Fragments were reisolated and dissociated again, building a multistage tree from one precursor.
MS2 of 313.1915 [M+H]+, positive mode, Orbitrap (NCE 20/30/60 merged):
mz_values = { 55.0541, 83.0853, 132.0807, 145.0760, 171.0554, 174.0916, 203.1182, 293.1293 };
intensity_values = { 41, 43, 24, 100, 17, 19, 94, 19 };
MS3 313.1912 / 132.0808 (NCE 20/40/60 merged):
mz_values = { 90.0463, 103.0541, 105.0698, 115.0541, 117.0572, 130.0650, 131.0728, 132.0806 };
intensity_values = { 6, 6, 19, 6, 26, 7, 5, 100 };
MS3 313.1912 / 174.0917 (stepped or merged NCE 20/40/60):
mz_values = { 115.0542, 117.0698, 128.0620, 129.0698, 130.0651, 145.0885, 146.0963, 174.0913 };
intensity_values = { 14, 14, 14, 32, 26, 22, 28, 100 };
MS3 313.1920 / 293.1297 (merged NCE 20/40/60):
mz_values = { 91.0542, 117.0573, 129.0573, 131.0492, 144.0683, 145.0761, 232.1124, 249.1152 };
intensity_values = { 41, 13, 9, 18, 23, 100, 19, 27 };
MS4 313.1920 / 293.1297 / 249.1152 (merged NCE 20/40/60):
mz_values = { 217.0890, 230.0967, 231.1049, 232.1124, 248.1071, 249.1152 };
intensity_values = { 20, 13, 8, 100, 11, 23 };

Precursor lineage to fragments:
C19H25N2O2+, minus C10H15NO2 gives C9H10N+
C19H25N2O2+, minus C8H13NO gives C11H12NO+
C19H25N2O2+, minus CH8 gives C18H17N2O2+, minus CH2NO gives C17H15NO+
{"formula": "C19H24N2O2", "class": "Organoheterocyclic compounds > Tetrahydroisoquinolines", "smiles": "O=C(C1CCCCC1)N1CC(=O)N2CCc3ccccc3C2C1", "name": "Praziquantel"}
